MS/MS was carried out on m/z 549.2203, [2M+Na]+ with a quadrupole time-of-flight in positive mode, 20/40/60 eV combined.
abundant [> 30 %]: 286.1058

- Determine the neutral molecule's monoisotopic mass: 263.1158
- MolecularFormula: C14H17NO4
